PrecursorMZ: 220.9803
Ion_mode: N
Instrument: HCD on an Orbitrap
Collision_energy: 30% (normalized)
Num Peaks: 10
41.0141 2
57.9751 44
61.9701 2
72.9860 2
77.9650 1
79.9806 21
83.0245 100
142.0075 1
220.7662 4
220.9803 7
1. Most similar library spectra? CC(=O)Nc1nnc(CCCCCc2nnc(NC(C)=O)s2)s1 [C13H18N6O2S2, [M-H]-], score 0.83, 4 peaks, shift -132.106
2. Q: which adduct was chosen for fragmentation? [M-H]-
3. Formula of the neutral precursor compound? C4H6N4O3S2
4. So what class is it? Azoles / Thiadiazoles
5. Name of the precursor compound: acetazolamide
6. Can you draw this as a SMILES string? O=S(N)(=O)c1nnc(NC(C)=O)s1
